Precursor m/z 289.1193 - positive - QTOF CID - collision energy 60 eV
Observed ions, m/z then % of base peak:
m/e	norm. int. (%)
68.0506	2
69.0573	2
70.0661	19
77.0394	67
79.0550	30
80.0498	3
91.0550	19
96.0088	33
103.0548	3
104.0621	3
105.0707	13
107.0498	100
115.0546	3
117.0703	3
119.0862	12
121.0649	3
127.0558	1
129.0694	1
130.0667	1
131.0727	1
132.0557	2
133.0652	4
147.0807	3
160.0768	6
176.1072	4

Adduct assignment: [M+H]+. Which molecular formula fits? C15H16N2O4. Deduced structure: CC1CN(Cc2nc(C(=O)O)co2)Cc2ccccc2O1. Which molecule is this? 2-[(2-methyl-2,3,4,5-tetrahydro-1,4-benzoxazepin-4-yl)methyl]-1,3-oxazole-4-carboxylic acid.
